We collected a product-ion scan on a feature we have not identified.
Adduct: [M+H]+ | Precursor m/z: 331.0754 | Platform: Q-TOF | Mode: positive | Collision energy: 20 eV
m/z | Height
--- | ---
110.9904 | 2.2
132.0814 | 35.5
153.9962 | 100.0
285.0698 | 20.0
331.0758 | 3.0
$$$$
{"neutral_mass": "330.0674", "precursor_ion": "C16H15N2O4S+", "fragments": "285.0698 C15H13N2O2S+, 153.9962 C6H4NO2S+, 132.0814 C9H10N+", "neutral_losses": "CH2O2 (formic acid (or H2O + CO)) to 285.0698", "formula": "C16H14N2O4S", "rdbe": "11", "groups": "carboxylic acid, amide, benzene ring, thiophene", "smiles": "NC(=O)c1ccc(C(=O)N2Cc3ccccc3CC2C(=O)O)s1"}
